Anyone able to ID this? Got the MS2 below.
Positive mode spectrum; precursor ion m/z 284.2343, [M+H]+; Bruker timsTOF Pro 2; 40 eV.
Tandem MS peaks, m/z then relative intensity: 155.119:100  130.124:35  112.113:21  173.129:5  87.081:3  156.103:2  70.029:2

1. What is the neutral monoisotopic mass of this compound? 283.2260
2. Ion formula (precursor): C15H30N3O2+
3. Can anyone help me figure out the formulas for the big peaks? 173.129 C8H17N2O2+, 155.119 C8H15N2O+, 130.124 C7H16NO+, 112.113 C7H14N+, 87.081 C5H11O+
4. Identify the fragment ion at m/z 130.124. C7H16NO+
5. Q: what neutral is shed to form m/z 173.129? C7H13N
6. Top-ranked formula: C15H29N3O2
7. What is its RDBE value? 3
8. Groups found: tertiary amine; urea; morpholine
9. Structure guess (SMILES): CCC1(C)CN(C(=O)NC2CCC(N(C)C)C2)CCO1
10. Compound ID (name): N-[3-(dimethylamino)cyclopentyl]-2-ethyl-2-methylmorpholine-4-carboxamide
